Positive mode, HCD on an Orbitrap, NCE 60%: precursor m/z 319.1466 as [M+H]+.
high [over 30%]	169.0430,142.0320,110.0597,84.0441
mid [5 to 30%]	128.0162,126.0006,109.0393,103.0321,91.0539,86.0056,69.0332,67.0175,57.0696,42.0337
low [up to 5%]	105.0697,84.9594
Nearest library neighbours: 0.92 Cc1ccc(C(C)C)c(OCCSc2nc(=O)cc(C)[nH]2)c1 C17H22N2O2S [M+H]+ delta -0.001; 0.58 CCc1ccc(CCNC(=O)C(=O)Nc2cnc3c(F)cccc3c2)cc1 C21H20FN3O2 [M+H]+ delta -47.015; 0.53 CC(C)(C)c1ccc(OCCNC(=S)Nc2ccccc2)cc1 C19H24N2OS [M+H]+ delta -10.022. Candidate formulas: C19H23ClO2 (+2.1 ppm), C17H22N2O2S (-2.8 ppm), C11H21F3N2O5 (-2.9 ppm), C17H19F5 (-4.3 ppm); 25 CHNOPSFCl formulas within 5 ppm. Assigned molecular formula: C17H22N2O2S. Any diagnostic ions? 57.0696 = butyl cation. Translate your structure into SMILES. n1c(SCCOc2ccc(C(C)(C)C)cc2)[nH]c(C)cc1=O.
